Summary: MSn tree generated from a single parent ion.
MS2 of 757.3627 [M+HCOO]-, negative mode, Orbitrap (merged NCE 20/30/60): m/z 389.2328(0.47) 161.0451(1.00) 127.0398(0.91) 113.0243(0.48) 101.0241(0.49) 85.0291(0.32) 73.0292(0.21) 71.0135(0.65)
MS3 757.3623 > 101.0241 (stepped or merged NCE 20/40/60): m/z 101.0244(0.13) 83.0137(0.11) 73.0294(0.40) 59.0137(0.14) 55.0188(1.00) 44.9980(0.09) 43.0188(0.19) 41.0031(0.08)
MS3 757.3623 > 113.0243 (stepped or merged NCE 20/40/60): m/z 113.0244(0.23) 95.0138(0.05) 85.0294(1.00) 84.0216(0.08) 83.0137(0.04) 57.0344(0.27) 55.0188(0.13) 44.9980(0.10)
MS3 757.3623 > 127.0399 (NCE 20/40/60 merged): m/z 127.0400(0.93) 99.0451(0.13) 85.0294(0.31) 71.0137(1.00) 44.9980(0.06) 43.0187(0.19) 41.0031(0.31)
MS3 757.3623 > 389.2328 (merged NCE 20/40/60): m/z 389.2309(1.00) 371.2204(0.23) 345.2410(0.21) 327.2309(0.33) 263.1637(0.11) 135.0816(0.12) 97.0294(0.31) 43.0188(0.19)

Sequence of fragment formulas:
C37H57O16- -(C33H52O13)-> C4H5O3-
C37H57O16- -(C32H52O13)-> C5H5O3-
C37H57O16- -(C31H50O13)-> C6H7O3-
C37H57O16- -(C14H24O11)-> C23H33O5-
1. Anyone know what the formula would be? C36H56O14
2. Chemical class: Steroid lactones
3. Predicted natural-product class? Terpenoids; Steroids
4. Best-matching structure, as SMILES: COC1C(O)C(OC2CC(O)C3(C)C(CCC4C3CCC3(C)C(C5=CC(=O)OC5)CCC43O)C2)OC(C)C1OC1OC(CO)C(O)C(O)C1O
5. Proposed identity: Acobioside a
